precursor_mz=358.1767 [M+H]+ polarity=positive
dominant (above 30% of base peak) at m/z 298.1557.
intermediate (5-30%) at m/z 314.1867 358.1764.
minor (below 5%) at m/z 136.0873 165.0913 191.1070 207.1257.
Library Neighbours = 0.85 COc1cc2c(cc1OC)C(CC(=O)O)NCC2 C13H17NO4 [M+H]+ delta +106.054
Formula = C19H23N3O4
Fragments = 314.1867 C18H24N3O2+; 298.1557 C17H20N3O2+; 136.0873 C7H10N3+
Smiles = COc1cc2c(cc1OC)C(CC(=O)O)N(Cc1nccnc1C)CC2
Instrument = Bruker timsTOF Pro 2
Collision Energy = 20 eV
Ccs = 187.2
